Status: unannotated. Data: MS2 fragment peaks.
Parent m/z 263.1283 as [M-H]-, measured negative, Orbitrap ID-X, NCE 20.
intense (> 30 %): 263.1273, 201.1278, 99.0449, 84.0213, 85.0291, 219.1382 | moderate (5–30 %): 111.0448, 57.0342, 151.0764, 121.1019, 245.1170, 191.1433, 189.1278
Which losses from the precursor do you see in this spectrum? H2O (water) to 245.1170; CO2 (carbon dioxide) to 219.1382
Give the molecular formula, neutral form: C15H20O4
Name: (6Z,10E)-4-hydroxy-6-(hydroxymethyl)-10-methyl-3-methylidene-3a,4,5,8,9,11a-hexahydrocyclodeca[b]furan-2-one
Enter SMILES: C=C1C(=O)OC2C=C(C)CCC=C(CO)CC(O)C12
